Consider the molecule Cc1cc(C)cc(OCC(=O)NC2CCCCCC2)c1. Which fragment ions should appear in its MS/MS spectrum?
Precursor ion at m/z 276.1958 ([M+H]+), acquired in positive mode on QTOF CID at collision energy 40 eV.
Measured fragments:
77.0389 (7.1)  79.0546 (12.9)  91.0547 (6.7)  95.0861 (4.2)  97.1017 (2.7)  103.0553 (6.8)  105.0707 (100.0)  107.0863 (13.8)  108.0577 (4.1)  117.0704 (3.7)  123.0813 (44.0)  135.0812 (50.3)
CCS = 177.3
